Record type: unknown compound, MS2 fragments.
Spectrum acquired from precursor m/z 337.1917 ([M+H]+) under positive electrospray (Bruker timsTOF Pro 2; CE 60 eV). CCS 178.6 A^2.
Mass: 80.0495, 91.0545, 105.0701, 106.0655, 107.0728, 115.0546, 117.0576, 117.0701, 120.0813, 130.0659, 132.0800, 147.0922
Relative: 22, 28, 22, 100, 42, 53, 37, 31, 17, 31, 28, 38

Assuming [M+H]+, subtracting the adduct gives 337.1917 - 1.0073 = 336.1844 Da for the neutral.
formula_candidates=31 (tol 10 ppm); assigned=C21H24N2O2; error=+1.9 ppm; rdbe=11
Fragments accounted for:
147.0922 C9H11N2+, loss of C12H14O2
117.0576 C8H7N+, loss of C13H18NO2
115.0546 C9H7+, loss of C12H18N2O2
107.0728 C7H9N+, loss of C14H16NO2
106.0655 C7H8N+, loss of C14H17NO2
Fragment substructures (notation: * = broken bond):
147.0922 *N1CCCC1c1ccccn1
117.0576 *CCC(*)c1ccccn1
115.0546 *c1ccc2c(c1)CCC2
107.0728 *CC(*)c1ccccn1
The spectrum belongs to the C21H24N2O2 compound CC(Oc1ccc2c(c1)CCC2)C(=O)N1CCCC1c1ccccn1.
Caveat: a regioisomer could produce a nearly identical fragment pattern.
